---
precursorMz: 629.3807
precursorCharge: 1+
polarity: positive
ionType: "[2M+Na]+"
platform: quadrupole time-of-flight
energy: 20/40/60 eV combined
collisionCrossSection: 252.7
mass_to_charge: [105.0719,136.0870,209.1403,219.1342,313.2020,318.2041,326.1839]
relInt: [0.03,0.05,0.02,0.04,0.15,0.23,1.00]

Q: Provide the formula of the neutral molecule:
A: C17H25N3O2
Q: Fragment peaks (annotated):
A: 326.1839 C17H25N3NaO2+, 136.0870 C7H10N3+, 105.0719 C8H9+
Q: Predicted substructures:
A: amide, secondary amine, tertiary amine, benzene ring, morpholine
Q: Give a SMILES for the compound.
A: CC(NCC1CN(C)CCO1)C(=O)N1CCc2ccccc21
